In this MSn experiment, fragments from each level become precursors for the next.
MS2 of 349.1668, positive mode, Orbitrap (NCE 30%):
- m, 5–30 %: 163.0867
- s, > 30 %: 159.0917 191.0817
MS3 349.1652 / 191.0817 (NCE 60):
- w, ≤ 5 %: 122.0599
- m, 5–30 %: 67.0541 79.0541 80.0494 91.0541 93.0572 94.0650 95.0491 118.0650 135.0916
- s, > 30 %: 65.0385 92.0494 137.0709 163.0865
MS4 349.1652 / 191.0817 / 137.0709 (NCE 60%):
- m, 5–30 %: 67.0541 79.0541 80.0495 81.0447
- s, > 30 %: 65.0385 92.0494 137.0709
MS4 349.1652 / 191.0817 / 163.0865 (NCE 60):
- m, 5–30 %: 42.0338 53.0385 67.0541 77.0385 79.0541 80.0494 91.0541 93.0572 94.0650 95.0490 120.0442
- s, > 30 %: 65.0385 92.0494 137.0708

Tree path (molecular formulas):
C20H21N4O2+, minus C10H10N2 gives C10H11N2O2+, minus C3H2O gives C7H9N2O+
C20H21N4O2+, minus C10H10N2 gives C10H11N2O2+, minus CO gives C9H11N2O+
Precursor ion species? [M+H]+
State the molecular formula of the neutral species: C20H20N4O2
Structure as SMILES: C(=O)(Nc1cc(C)nc2ccccc12)C(C)n1nc2c(cc1=O)CCC2
